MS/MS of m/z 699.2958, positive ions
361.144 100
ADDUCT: [2M+Na]+
FORMULA: C19H19FN4O
RDBE: 12
INSTRUMENT: Bruker timsTOF Pro 2
COLLISION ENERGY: 40 eV
CCS: 263.6
